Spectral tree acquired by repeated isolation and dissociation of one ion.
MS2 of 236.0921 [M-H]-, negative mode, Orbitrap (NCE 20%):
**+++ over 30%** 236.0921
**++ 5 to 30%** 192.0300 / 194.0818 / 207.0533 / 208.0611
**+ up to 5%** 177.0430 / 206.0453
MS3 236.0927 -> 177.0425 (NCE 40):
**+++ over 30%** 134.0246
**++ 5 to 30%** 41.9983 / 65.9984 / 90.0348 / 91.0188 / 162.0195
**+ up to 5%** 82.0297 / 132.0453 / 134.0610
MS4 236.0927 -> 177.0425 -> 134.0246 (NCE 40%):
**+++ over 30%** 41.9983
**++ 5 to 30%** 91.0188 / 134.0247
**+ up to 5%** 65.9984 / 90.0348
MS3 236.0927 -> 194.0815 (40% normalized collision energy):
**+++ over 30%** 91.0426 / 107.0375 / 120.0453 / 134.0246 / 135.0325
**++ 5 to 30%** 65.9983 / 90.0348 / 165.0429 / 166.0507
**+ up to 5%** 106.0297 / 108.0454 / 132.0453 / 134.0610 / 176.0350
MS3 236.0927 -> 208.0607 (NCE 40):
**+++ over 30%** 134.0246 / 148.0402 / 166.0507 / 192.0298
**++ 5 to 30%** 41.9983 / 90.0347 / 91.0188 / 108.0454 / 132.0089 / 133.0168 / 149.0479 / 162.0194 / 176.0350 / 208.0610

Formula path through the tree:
C12H14NO4- -(C3H7O)-> C9H7NO3- -(C2H3O)-> C7H4NO2-
C12H14NO4- -(C2H2O)-> C10H12NO3-
C12H14NO4- -(C2H4)-> C10H10NO4-
Question: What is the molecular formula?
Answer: C12H15NO4
Question: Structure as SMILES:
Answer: CCOc1cc(NC(C)=O)ccc1C(=O)OC
Question: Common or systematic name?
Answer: Ethopabate
